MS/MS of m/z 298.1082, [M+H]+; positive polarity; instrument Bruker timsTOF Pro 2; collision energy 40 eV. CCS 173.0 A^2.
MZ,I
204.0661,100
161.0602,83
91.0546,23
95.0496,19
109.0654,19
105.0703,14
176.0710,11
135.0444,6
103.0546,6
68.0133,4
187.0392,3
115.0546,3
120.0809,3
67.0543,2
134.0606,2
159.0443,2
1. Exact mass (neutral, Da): 297.1001
2. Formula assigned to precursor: C17H16NO4+
3. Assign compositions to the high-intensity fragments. 204.0661 C11H10NO3+, 187.0392 C11H7O3+, 176.0710 C10H10NO2+, 161.0602 C10H9O2+, 115.0546 C9H7+, 103.0546 C8H7+, 95.0496 C6H7O+, 68.0133 C3H2NO+
4. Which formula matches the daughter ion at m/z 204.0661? C11H10NO3+
5. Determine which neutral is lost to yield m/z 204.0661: C6H6O
6. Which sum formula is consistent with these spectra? C17H15NO4
7. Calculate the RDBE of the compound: 11
8. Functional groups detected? amide, benzene ring, furan
9. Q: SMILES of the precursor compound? c1(C(=O)NC(C)c2ccco2)cc(=O)c2cc(C)ccc2o1
